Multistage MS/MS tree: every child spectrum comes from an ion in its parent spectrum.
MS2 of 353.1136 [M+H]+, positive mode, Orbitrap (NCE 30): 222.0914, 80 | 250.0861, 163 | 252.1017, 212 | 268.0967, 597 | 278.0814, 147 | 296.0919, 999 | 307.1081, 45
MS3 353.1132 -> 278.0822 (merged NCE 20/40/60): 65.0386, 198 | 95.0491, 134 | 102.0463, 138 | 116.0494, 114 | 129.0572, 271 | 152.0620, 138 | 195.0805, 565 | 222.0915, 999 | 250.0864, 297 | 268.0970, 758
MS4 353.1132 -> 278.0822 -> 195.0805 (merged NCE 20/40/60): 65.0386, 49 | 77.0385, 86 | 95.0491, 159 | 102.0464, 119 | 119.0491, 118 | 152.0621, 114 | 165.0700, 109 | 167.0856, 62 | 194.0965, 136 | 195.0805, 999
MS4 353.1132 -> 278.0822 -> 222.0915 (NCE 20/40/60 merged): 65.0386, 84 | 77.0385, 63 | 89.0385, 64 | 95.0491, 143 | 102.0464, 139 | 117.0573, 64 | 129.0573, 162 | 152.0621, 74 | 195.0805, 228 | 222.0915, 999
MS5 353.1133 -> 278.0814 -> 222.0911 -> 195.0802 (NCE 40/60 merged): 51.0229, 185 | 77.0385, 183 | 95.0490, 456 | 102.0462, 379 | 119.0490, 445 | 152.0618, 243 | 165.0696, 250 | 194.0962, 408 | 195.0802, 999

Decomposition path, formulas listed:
C19H17N2O5+ -(C2H5NO2)-> C17H12NO3+ -(C2O2)-> C15H12NO+ -(CHN)-> C14H11O+
{"formula": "C19H16N2O5", "smiles": "Cc1nc(C(=O)NCC(=O)O)c(O)c2ccc(Oc3ccccc3)cc12", "name": "Roxadustat"}
